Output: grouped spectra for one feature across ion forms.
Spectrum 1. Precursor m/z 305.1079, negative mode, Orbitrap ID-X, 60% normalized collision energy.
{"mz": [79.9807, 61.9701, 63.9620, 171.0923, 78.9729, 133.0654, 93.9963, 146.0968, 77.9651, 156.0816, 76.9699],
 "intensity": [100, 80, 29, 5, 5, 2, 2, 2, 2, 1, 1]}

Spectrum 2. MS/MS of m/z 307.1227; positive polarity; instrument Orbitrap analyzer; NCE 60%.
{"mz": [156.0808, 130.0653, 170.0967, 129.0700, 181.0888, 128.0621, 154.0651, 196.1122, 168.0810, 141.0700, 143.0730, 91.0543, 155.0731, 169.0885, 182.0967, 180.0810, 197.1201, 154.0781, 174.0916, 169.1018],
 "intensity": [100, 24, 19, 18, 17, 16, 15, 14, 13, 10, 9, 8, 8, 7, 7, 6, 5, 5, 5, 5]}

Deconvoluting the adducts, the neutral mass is 306.1152 from 305.1079 as [M-H]-; 306.1154 from 307.1227 as [M+H]+.
Formula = C14H18N4O2S
Fragments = from the [M+H]+ precursor, 129.0700 C10H9+, 91.0543 C7H7+
Smiles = S(N)(=O)(=O)CCc1cn(-c2cccc3c2CCCC3)nn1
